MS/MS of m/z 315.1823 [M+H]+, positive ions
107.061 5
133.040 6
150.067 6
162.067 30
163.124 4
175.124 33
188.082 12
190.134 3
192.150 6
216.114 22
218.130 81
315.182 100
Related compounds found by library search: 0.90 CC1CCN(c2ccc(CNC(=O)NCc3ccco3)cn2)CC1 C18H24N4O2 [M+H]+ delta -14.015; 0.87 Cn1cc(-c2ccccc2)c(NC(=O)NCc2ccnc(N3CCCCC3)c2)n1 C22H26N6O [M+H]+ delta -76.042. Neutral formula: C17H22N4O2. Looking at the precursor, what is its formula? C17H23N4O2+. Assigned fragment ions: 218.130 C12H16N3O+; 216.114 C12H14N3O+; 192.150 C11H18N3+; 188.082 C10H10N3O+; 175.124 C11H15N2+; 162.067 C8H8N3O+; 150.067 C7H8N3O+; 133.040 C7H5N2O+. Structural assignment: O=C(NCc1ccc(N2CCCCC2)nc1)NCc1ccco1. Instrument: Bruker timsTOF Pro 2. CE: 20/40/60 eV combined. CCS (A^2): 182.2.
